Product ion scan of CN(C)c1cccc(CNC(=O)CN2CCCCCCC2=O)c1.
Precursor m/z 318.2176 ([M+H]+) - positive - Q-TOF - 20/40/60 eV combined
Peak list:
mz	Rel. Int.	ion
81.0700	0.021	C6H9+
83.0856	0.028	C6H11+
96.0813	0.061	C6H10N+
112.1127	0.341	C7H14N+
134.0968	0.048	C9H12N+
140.1076	0.622	C8H14NO+
168.1026	1.000	C9H14NO2+
318.2178	0.029	C18H28N3O2+
Ion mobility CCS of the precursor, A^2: 173.5
